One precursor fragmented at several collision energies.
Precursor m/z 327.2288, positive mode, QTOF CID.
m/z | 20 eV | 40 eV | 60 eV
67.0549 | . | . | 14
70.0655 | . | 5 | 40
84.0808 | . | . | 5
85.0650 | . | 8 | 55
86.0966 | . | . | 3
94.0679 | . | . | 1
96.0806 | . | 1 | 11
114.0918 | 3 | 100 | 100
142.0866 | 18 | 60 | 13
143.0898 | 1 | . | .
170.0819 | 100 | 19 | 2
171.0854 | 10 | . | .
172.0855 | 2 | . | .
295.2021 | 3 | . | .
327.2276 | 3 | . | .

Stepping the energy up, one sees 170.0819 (C8H12NO3+) lose its lead to 114.0918 (C6H12NO+).
Q: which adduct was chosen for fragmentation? [M+H]+. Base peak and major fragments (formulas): 170.0819 C8H12NO3+; 142.0866 C7H12NO2+; 114.0918 C6H12NO+; 96.0806 C6H10N+; 85.0650 C5H9O+; 70.0655 C4H8N+; 67.0549 C5H7+. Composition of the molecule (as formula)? C17H30N2O4. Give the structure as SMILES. COC1CCC(CCNC(=O)CN2CCCCC(O)C2=O)CC1.
